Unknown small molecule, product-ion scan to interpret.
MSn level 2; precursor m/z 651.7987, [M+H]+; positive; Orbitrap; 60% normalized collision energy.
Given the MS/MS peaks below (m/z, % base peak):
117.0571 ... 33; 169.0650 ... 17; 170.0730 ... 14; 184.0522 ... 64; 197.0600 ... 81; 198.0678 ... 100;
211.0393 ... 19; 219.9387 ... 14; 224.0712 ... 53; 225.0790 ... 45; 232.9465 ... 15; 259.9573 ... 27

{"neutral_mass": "650.7901", "precursor_ion": "C15H13I3NO4+", "formula": "C15H12I3NO4", "np_class": "Amino acids and Peptides / Small peptides / Aminoacids", "groups": "carboxylic acid, phenol, primary amine, benzene ring", "smiles": "NC(Cc1cc(I)c(Oc2ccc(O)c(I)c2)c(I)c1)C(=O)O", "name": "liothyronine"}
